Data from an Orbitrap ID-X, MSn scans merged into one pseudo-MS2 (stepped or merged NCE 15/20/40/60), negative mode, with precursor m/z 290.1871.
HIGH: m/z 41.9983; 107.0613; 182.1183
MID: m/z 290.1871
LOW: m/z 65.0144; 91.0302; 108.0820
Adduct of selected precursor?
[M-H]-
Possible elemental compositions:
C16H25N3O2 (-1.0 ppm), C11H26ClN7 (+1.9 ppm), C9H25N9S (-3.4 ppm), C9H22FN9O (+4.3 ppm), C13H26FN3O3 (-5.0 ppm)
What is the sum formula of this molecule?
C16H25N3O2
Main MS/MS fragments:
182.1183 C10H16NO2-, 107.0613 C6H7N2-, 41.9983 CNO-
The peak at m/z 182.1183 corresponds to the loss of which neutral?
C6H8N2
Do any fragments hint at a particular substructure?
41.9983 = cyanate
Report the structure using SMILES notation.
Cc1cnccc1NC(=O)NC(C)(CO)C1CCCCC1
